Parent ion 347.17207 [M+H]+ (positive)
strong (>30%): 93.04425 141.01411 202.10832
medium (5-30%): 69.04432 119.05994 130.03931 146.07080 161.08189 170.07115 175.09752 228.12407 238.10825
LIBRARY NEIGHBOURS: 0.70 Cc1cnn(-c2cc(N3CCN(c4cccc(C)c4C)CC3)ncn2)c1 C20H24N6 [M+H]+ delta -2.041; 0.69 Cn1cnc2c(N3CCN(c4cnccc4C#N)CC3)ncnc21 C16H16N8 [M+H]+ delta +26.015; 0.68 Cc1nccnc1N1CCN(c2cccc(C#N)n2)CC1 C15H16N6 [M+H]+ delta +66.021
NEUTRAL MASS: 346.1654
FORMULA: C18H18N8
SMILES: Cc1nc(N2CCN(c3cnccc3C#N)CC2)cc(-n2cccn2)n1
NAME: 3-{4-[2-methyl-6-(1H-pyrazol-1-yl)pyrimidin-4-yl]piperazin-1-yl}pyridine-4-carbonitrile
INSTRUMENT: Orbitrap ID-X
COLLISION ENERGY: NCE 60%
